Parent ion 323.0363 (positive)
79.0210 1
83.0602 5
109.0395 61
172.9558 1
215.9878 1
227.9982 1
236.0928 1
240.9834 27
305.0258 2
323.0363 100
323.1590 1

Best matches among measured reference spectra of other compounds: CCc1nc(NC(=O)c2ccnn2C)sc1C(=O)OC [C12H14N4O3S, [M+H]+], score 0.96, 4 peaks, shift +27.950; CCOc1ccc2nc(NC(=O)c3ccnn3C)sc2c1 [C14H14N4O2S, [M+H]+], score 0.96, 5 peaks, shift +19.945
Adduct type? [M+H]+
Elemental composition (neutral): C13H11ClN4O2S
Interpreted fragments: 240.9834 C9H6ClN2O2S+; 109.0395 C5H5N2O+; 83.0602 C4H7N2+
Enter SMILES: n1(C)nccc1C(=O)Nc1nc2c(OC)ccc(Cl)c2s1
Which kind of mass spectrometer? Orbitrap ID-X
Collision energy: 20% (normalized)
